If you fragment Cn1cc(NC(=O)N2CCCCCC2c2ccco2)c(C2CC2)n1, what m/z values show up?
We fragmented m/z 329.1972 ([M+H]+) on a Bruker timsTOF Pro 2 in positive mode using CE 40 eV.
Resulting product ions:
Big peaks [>30%]: 136.0509 164.0823 | Mid-size peaks [5-30%]: 81.0341 98.0970 149.0585 | Small peaks [<5%]: 80.0498 95.0604 109.0765 119.0606 122.0713 137.0716
